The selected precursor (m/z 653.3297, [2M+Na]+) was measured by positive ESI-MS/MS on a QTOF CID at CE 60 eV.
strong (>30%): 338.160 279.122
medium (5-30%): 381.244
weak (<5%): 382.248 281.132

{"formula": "C16H21N5O2", "smiles": "NC(=O)CC1(O)CCCN(Cc2nncn2-c2ccccc2)C1"}
